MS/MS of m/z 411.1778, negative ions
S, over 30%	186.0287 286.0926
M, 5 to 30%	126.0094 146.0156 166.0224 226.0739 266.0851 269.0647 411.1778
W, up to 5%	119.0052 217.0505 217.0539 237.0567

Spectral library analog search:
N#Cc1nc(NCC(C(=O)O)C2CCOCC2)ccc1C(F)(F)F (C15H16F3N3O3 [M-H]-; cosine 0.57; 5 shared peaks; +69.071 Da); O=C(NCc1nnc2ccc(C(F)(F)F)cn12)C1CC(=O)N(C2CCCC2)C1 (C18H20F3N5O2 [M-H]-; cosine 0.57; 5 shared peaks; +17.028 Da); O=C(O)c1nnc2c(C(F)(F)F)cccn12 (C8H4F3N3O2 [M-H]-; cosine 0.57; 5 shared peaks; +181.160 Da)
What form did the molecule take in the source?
[M-H]-
Which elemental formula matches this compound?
C18H23F3N6O2
What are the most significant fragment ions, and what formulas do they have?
286.0926 C11H11F3N5O-; 226.0739 C11H8N5O-; 186.0287 C7H3F3N3-
Assigned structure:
O=C(CCNC(=O)NC1CCCCC1)NCc1nnc2ccc(C(F)(F)F)cn12
Instrument:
Bruker timsTOF Pro 2
CE:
stepped 20/40/60 eV
CCS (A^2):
191.7
